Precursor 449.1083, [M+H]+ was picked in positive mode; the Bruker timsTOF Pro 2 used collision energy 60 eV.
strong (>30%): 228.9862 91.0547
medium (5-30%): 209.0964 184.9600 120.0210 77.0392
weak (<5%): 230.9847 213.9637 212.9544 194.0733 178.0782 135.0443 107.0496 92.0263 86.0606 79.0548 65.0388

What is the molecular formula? C21H25BrN2O4
Give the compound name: 1-benzyl-N-[(3-bromo-4,5-dimethoxyphenyl)methyl]-3-hydroxypyrrolidine-3-carboxamide
Predicted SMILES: COc1cc(CNC(=O)C2(O)CCN(Cc3ccccc3)C2)cc(Br)c1OC
